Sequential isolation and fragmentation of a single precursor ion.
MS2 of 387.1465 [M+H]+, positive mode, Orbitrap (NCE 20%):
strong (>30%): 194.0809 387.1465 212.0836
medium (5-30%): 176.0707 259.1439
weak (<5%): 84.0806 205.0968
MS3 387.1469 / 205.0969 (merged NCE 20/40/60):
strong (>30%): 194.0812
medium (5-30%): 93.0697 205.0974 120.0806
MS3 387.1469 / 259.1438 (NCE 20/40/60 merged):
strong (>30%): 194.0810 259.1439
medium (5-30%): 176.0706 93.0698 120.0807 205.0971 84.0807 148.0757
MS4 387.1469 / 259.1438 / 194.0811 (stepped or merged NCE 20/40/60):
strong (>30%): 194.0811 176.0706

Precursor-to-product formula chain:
C21H24ClN2O3+, minus C10H11ClO gives C11H13N2O2+
C21H24ClN2O3+, minus C6H5ClO gives C15H19N2O2+
1. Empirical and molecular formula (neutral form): C21H23ClN2O3
2. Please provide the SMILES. O=C(c1cc2c([nH]c1=O)CCCC2)N1CCCC(Oc2ccccc2Cl)C1
